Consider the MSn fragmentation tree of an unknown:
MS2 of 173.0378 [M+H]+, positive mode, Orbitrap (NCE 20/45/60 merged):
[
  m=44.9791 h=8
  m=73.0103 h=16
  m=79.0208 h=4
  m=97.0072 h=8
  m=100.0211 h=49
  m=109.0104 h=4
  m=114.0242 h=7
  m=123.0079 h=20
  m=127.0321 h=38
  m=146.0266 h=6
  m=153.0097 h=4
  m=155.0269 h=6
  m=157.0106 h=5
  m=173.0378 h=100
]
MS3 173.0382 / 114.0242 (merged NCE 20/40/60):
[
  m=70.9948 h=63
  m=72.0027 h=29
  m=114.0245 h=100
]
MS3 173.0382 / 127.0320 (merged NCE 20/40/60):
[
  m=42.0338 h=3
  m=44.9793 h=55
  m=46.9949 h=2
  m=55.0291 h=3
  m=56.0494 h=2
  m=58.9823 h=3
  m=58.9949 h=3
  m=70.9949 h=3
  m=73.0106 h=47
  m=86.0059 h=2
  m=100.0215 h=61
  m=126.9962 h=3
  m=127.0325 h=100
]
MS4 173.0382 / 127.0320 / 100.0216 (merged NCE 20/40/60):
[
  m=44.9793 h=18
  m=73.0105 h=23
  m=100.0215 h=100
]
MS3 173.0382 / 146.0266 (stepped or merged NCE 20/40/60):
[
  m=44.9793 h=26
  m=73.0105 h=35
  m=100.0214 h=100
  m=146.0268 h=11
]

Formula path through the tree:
C6H9N2O2S+, minus C2H3O2 gives C4H6N2S+
C6H9N2O2S+, minus CH2O2 gives C5H7N2S+, minus CHN gives C4H6NS+
C6H9N2O2S+, minus CHN gives C5H8NO2S+
Question: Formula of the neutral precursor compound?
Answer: C6H8N2O2S
Question: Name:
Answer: 2-[(4-methyl-1,3-thiazol-2-yl)amino]acetic acid
Question: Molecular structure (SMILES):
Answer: Cc1csc(NCC(=O)O)n1
